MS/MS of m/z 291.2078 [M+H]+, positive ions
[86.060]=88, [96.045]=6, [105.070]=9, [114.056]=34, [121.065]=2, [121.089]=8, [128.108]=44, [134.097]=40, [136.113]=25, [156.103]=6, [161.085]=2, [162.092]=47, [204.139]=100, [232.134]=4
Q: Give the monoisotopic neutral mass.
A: 290.1994
Q: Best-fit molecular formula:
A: C17H26N2O2
Q: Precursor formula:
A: C17H27N2O2+
Q: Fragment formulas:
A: 204.139 C13H18NO+, 162.092 C10H12NO+, 136.113 C9H14N+, 134.097 C9H12N+, 128.108 C7H14NO+, 114.056 C5H8NO2+, 105.070 C8H9+, 86.060 C4H8NO+
Q: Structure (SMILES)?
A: Cc1cc(C)cc(N(C)C(=O)CCCC(=O)NC(C)C)c1
Q: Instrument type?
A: Bruker timsTOF Pro 2
Q: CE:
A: 40 eV
Q: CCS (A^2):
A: 178.0
